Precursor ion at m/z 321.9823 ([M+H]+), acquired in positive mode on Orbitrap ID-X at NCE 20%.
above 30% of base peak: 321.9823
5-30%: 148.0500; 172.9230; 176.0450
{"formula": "C12H8BrN3O3", "fragments": "176.0450 C8H6N3O2+; 172.9230 C5H2BrO2+; 148.0500 C7H6N3O+", "smiles": "O=C(Nc1ccc2[nH]c(=O)[nH]c2c1)c1ccc(Br)o1"}
